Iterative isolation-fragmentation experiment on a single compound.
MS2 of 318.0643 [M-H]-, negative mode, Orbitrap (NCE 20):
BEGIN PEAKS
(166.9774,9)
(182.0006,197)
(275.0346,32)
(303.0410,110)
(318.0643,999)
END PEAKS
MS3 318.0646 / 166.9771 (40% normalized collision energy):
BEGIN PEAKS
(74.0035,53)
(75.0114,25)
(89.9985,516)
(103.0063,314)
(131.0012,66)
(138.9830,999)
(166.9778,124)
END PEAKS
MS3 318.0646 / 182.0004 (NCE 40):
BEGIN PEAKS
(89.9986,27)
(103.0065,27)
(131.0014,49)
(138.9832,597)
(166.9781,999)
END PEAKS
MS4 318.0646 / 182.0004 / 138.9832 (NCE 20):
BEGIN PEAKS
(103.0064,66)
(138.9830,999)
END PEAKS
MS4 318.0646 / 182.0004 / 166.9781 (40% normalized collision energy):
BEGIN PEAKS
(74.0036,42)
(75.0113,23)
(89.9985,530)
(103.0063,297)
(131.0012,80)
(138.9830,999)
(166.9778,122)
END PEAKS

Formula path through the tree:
C15H13ClN3O3-, minus C7H8N2O gives C8H5ClNO2-, minus C2H3O gives C6H2ClNO-
C15H13ClN3O3-, minus C7H8N2O gives C8H5ClNO2-, minus CH3 gives C7H2ClNO2-
FORMULA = C15H14ClN3O3
SMILES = COc1cc(Cl)c(C=NNC(=O)c2ccncc2)cc1OC
